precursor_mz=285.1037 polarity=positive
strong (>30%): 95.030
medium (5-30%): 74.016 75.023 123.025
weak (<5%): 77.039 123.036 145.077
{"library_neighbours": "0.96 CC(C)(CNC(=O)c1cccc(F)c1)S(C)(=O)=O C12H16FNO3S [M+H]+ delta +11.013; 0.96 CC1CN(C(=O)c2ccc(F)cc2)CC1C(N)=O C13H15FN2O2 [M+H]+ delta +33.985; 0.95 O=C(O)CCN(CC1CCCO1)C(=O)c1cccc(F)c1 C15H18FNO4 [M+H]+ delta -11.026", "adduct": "[M+H]+", "formula": "C16H13FN2O2", "precursor_ion": "C16H14FN2O2+", "fragments": "123.025 C7H4FO+; 95.030 C6H4F+; 75.023 C6H3+", "smiles": "c12ccccc1C(=O)NCCN2C(=O)c1ccc(F)cc1", "instrument": "Bruker timsTOF Pro 2", "collision_energy": "60 eV", "ccs": "160.9"}
